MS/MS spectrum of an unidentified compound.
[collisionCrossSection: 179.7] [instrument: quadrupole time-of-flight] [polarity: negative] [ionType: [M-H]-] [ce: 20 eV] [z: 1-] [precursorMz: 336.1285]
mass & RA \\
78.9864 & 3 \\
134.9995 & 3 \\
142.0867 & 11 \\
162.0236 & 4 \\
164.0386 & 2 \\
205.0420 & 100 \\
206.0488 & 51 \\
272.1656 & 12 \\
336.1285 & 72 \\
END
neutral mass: 337.1348
precursor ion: C17H22NO4S-
fragments: 206.0488 C7H12NO4S-, 205.0420 C7H11NO4S-, 162.0236 C5H8NO3S-, 142.0867 C7H12NO2-, 134.9995 C3H5NO3S-, 78.9864 CH3O2S-
formula: C17H23NO4S
rdbe: 7
groups: amide; benzene ring
smiles: O=S(=O)(CC(=O)NCC1CCCO1)C1CCCc2ccccc21
